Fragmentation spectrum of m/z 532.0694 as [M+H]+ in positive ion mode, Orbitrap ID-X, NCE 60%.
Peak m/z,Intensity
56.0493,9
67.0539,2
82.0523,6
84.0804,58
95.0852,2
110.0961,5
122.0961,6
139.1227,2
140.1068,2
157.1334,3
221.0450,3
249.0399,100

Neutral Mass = 531.0631
Precursor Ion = C21H22F3IN3O2+
Fragments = 249.0399 C13H6F3NO+; 84.0804 C5H10N+; 56.0493 C3H6N+
Diagnostic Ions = 84.0804 = tetrahydropyridinium (piperidine type)
Formula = C21H21F3IN3O2
Rdbe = 11
Class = Benzenoids > Benzene and substituted derivatives > Benzoic acids and derivatives
Groups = amide, alcohol, secondary amine, aniline nitrogen, benzene ring, piperidine, aryl fluoride
Smiles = O=C(c1ccc(F)c(F)c1Nc1ccc(I)cc1F)N1CC(O)(C2CCCCN2)C1
Name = Cobimetinib
